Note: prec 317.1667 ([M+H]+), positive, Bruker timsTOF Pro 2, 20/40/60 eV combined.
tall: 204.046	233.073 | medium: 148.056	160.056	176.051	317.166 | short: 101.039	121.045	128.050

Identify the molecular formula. C18H21FN2O2
Identify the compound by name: 6-fluoro-8-methyl-3-(2,2,3,3-tetramethylazetidine-1-carbonyl)-1,4-dihydroquinolin-4-one
Please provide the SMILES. Cc1cc(F)cc2c(=O)c(C(=O)N3CC(C)(C)C3(C)C)c[nH]c12
